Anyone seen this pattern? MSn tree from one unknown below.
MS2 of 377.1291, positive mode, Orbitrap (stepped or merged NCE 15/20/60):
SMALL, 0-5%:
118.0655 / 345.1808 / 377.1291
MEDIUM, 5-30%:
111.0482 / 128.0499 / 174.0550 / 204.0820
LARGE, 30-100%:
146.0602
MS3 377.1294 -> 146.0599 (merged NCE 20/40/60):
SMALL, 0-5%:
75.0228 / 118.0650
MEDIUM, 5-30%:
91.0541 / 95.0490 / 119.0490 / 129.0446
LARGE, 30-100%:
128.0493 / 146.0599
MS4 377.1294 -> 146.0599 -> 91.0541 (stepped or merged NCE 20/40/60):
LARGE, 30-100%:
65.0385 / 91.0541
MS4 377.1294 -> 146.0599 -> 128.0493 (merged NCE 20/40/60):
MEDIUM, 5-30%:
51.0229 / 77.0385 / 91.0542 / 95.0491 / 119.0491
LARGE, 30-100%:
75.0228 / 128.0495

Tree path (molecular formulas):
C22H18FN2O3+ -(C13H10FNO2)-> C9H8NO+ -(C2HNO)-> C7H7+
C22H18FN2O3+ -(C13H10FNO2)-> C9H8NO+ -(H2O)-> C9H6N+
Which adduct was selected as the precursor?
[M+H]+
Suggest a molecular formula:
C22H17FN2O3
SMILES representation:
O=C1CC(C(=O)Nc2c(F)cccc2Oc2ccccc2)c2ccccc2N1
